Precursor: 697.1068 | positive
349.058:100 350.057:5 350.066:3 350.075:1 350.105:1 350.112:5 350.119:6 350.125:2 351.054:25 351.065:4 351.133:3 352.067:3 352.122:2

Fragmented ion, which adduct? [2M+H]+
Uncharged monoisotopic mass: 348.0513
Predicted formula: C16H13ClN2O5
What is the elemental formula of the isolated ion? C32H27Cl2N4O10+
Main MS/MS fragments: 349.058 C16H14ClN2O5+
How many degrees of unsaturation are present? 11
Which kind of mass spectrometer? Bruker timsTOF Pro 2
Energy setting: 20 eV
CCS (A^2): 245.8
